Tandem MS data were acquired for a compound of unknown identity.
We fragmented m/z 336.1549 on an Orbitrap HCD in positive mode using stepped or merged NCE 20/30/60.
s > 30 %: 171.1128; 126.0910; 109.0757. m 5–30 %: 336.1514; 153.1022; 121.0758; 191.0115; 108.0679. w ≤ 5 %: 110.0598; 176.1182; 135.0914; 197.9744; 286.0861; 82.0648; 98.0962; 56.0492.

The [M+H]+ assignment implies a neutral mass of 336.1549 - 1.0073 = 335.1476 Da.
Candidates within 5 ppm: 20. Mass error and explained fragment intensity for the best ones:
C14H23F2N3O2S -0.8 ppm, 94%
C11H22ClN7O3 +1.1 ppm, 92%
C16H21N3O5 -1.5 ppm, 94%
C10H22N7O4P +1.6 ppm, 94%
C13H22FN3O6 -4.9 ppm, 92%
Coverage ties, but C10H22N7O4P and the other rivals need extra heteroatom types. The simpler C16H21N3O5 is right (-1.5 ppm; RDBE 8).
Product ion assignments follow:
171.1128 C8H15N2O2+, loss of C8H7NO3
153.1022 C8H13N2O+, loss of C8H9NO4
126.0910 C7H12NO+, loss of C9H10N2O4
121.0758 C7H9N2+, loss of C9H13NO5
109.0757 C6H9N2+, loss of C10H13NO5
In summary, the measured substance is N(C(=O)C(C)N1CCCC(O)(C(N)=O)C1)c1ccc2c(c1)OCO2, of composition C16H21N3O5.
